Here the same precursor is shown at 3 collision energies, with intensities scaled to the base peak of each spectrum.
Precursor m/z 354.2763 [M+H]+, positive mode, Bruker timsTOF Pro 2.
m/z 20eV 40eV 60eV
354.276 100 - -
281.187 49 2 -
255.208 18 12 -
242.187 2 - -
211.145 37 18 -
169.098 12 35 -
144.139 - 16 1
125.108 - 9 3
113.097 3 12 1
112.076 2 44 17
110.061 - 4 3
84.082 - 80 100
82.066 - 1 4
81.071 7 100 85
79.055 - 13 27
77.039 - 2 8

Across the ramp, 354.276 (C19H36N3O3+) is the base peak at the low end and 84.082 (C5H10N+) at the high end.
Can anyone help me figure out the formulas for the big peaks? 281.187 C15H25N2O3+; 255.208 C14H27N2O2+; 211.145 C11H19N2O2+; 169.098 C8H13N2O2+; 144.139 C8H18NO+; 113.097 C7H13O+; 112.076 C6H10NO+; 84.082 C5H10N+
Elemental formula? C19H35N3O3
Structure, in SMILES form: COC1CCC(N(C)C(=O)C2CCCN(C(=O)NCC(C)C)C2)CC1
